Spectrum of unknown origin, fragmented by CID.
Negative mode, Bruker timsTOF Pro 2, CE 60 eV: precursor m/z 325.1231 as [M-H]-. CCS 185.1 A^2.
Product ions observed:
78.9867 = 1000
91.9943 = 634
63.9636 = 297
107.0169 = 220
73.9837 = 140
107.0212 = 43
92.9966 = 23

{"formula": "C15H22N2O4S", "smiles": "C(=O)(NCc1ccnc(OC2CCCC2)c1)C(C)S(C)(=O)=O"}
